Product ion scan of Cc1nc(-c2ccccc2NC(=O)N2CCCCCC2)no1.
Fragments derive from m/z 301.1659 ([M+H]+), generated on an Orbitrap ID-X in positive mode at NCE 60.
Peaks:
strong (>30%): 55.054 [C4H7+]
medium (5-30%): 83.085 [C6H11+] 98.096 [C6H12N+]
weak (<5%): 70.065 [C4H8N+] 81.070 [C6H9+] 100.112 [C6H14N+] 126.091 [C7H12NO+] 132.055 [C7H6N3+]
